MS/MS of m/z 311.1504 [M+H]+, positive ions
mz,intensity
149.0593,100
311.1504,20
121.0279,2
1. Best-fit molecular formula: C17H18N4O2
2. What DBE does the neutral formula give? 11
3. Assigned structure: CCOc1ccc(C(=O)Nc2nc3cccnc3n2CC)cc1
4. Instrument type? Orbitrap ID-X
5. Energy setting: 20% (normalized)
